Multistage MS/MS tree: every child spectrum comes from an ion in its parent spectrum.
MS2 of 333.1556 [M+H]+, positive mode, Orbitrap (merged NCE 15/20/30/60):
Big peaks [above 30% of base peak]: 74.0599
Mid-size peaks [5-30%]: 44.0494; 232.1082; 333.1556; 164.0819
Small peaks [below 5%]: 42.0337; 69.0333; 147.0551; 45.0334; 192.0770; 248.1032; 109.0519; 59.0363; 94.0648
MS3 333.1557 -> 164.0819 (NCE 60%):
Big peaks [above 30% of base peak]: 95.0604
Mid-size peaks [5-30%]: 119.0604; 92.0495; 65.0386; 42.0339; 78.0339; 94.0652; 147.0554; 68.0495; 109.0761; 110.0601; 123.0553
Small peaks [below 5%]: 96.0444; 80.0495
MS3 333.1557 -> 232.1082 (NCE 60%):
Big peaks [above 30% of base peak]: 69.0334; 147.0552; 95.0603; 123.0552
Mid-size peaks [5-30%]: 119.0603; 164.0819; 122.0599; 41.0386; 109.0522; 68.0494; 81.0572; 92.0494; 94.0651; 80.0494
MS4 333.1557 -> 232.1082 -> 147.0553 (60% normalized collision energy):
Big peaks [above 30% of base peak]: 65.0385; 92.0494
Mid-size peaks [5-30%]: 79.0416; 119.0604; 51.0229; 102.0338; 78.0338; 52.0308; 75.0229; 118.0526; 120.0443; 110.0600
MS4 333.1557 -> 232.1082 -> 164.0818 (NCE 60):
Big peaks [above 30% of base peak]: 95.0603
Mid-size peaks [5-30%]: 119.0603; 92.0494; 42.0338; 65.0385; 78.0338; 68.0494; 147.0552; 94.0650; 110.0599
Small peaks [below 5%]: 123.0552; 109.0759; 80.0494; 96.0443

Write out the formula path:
C16H21N4O4+ -(C8H11NO3)-> C8H10N3O+
C16H21N4O4+ -(C4H7NO2)-> C12H14N3O2+ -(C4H7NO)-> C8H7N2O+
C16H21N4O4+ -(C4H7NO2)-> C12H14N3O2+ -(C4H4O)-> C8H10N3O+
{"formula": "C16H20N4O4", "smiles": "COCC(N)C(=O)Nc1ccc(OCc2noc(C3CC3)n2)cc1", "name": "2-amino-N-{4-[(5-cyclopropyl-1,2,4-oxadiazol-3-yl)methoxy]phenyl}-3-methoxypropanamide"}
